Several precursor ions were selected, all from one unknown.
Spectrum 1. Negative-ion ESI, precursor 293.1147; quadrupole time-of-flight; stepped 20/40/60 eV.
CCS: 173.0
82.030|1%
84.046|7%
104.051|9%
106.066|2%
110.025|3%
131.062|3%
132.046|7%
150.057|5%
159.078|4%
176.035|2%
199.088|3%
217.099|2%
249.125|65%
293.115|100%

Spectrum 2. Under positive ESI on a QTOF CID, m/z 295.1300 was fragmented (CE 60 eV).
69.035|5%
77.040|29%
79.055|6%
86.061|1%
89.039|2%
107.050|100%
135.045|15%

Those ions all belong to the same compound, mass 294.1220 from 293.1147 as [M-H]-; 294.1227 from 295.1300 as [M+H]+.
Formula: C14H18N2O5
Fragments: from the [M+H]+ precursor, 135.045 C8H7O2+; 107.050 C7H7O+; 79.055 C6H7+; 77.040 C6H5+; 69.035 C4H5O+
Smiles: COC1COCC1NC(=O)NCc1ccc(C(=O)O)cc1
